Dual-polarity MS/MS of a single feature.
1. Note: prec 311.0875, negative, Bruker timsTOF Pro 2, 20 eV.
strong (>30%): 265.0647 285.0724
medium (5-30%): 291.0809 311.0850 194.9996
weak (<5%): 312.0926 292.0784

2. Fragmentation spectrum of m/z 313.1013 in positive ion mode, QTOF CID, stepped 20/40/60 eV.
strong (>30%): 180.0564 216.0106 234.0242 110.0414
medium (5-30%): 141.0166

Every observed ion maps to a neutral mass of 312.0948 from 311.0875 as [M-H]-, 312.0940 from 313.1013 as [M+H]+.
formula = C14H17FN2O3S
fragments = from the [M-H]- precursor, 291.0809 C14H15N2O3S-, 285.0724 C12H14FN2O3S-, 265.0647 C12H13N2O3S-, 194.9996 C8H5NO3S-
smiles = C#CC(C)(CC)NS(=O)(=O)c1ccc(F)c(NC(C)=O)c1
